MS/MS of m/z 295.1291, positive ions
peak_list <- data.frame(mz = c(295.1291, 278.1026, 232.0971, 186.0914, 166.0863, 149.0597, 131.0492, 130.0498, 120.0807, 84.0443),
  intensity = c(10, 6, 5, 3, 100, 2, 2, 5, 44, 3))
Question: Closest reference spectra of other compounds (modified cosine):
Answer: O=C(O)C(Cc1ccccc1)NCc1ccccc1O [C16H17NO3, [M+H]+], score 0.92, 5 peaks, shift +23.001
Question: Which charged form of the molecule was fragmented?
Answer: [M+H]+
Question: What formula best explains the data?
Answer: C14H18N2O5
Question: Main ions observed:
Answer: 278.1026 C14H16NO5+, 232.0971 C13H14NO3+, 186.0914 C12H12NO+, 166.0863 C9H12NO2+, 130.0498 C5H8NO3+, 120.0807 C8H10N+, 84.0443 C4H6NO+
Question: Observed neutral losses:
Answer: H3N (ammonia) to 278.1026; C5H7NO3 (pyroglutamic acid) to 166.0863
Question: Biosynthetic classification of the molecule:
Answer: Amino acids and Peptides; Small peptides; Dipeptides
Question: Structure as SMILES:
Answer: NC(CCC(=O)NC(Cc1ccccc1)C(=O)O)C(=O)O
Question: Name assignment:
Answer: H-gamma-glu-phe-oh
Question: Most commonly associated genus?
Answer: Allium
Question: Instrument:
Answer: Orbitrap ID-X
Question: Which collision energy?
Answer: NCE 15
